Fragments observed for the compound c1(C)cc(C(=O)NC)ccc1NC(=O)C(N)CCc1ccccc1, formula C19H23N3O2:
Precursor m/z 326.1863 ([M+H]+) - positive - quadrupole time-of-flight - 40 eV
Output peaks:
91.0551  999 "C7H7+"
108.0825  428 "C7H10N+"
134.0606  339 "C8H8NO+"
165.1024  231 "C9H13N2O+"
134.0965  172 "C9H12N+"
117.0687  95 "C9H9+"
250.1240  62 "C17H16NO+"
115.0534  51 "C9H7+"
Ion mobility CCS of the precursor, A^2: 185.6
